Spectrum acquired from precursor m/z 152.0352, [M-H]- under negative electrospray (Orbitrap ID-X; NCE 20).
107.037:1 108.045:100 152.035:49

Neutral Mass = 153.0426
Candidate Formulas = C5H9F2NS (+0.7 ppm), C7H7NO3 (-0.8 ppm)
Formula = C7H7NO3
Class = Benzenoids > Benzene and substituted derivatives > Benzoic acids and derivatives
Smiles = Nc1ccc(O)c(C(=O)O)c1
Name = 5-Aminosalicylic acid
